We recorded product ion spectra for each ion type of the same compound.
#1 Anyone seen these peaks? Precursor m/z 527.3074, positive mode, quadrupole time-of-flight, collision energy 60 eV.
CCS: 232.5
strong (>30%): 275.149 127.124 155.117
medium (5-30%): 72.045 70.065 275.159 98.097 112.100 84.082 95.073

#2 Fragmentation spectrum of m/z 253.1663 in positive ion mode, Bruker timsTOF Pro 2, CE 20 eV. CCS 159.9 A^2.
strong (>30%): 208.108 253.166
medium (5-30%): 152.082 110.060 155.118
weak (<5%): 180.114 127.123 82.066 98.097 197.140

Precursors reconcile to 252.1591 from 527.3074 as [2M+Na]+, 252.1590 from 253.1663 as [M+H]+.
1. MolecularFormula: C12H20N4O2
2. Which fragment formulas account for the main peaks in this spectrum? from the [M+H]+ precursor, 208.108 C10H14N3O2+, 180.114 C9H14N3O+, 155.118 C8H15N2O+, 152.082 C7H10N3O+, 110.060 C6H8NO+
3. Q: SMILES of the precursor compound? CCc1nc(C(=O)N2CCCC(N(C)C)C2)no1
